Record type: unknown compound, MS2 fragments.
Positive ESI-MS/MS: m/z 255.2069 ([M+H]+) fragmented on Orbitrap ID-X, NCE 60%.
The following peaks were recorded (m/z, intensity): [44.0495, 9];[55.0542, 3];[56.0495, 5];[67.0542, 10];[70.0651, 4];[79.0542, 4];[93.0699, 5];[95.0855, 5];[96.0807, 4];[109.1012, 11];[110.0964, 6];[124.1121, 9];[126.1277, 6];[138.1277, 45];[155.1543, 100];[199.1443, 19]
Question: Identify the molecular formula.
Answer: C14H26N2O2
Question: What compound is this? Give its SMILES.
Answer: CC(C)(C)OC(=O)N1CCC2(CCCNC2)CC1
